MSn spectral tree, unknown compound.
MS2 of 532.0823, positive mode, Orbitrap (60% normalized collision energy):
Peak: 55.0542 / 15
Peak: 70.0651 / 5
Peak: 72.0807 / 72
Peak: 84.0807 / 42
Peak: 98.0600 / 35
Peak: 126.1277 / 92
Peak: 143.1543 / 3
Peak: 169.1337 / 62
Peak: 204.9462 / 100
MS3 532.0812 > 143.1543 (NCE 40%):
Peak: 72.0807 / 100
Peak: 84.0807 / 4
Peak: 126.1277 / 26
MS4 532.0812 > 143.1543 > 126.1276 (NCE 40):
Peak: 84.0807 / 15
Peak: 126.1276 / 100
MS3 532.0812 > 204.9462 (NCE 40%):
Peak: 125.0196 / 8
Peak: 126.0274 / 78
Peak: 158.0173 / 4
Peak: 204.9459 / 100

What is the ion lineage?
C20H25BrF2N5O3S+ -(C12H6BrF2N3O3S)-> C8H19N2+ -(H3N)-> C8H16N+
C20H25BrF2N5O3S+ -(C13H21N5O3S)-> C7H4BrF2+
Question: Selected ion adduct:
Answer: [M+H]+
Question: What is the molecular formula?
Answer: C20H24BrF2N5O3S
Question: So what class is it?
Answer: Organoheterocyclic compounds > Azoles > Thiazoles
Question: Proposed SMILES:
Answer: NC(=O)c1c(OCc2c(F)cc(Br)cc2F)nsc1NC(=O)NCCCCN1CCCC1
